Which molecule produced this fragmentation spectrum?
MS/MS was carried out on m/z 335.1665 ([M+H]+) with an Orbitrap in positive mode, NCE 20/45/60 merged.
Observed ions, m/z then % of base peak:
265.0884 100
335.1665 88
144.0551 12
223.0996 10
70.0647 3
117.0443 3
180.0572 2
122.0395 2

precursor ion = C20H20FN4+
formula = C20H19FN4
smiles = CCCCCn1c(-c2ccc(F)cc2)nc2nc3ccccc3nc21
